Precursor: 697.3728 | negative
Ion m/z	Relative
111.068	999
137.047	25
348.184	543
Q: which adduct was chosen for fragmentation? [2M-H]-. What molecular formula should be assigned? C20H23N5O. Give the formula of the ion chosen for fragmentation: C40H45N10O2-. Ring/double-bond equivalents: 12. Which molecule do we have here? 1-[bis(3-methylphenyl)methyl]-3-[(3-methyl-1H-1,2,4-triazol-5-yl)methyl]urea. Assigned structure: Cc1cccc(C(NC(=O)NCc2nc(C)n[nH]2)c2cccc(C)c2)c1. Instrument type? Bruker timsTOF Pro 2. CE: 40 eV. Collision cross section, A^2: 265.8.
